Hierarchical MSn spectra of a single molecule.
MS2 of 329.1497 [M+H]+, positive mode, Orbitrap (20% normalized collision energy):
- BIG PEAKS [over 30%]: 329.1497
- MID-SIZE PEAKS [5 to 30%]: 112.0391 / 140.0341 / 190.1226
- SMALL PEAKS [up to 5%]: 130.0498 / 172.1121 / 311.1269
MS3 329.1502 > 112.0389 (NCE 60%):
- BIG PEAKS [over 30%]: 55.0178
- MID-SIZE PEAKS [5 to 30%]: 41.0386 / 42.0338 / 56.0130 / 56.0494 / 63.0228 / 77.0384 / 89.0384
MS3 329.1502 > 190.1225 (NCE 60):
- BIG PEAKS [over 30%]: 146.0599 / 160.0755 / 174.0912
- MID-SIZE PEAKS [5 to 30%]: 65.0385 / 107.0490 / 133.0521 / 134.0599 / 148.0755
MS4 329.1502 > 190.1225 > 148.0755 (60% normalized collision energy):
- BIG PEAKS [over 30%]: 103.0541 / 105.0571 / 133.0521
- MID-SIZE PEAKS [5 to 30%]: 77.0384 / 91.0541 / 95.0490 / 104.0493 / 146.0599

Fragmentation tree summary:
C18H21N2O4+ -(C13H15NO2)-> C5H6NO2+
C18H21N2O4+ -(C6H5NO3)-> C12H16NO+ -(C3H6)-> C9H10NO+
1. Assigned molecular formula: C18H20N2O4
2. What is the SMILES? CC1=CC(C)(C)Nc2ccc(OC(=O)CN3C(=O)CCC3=O)cc21
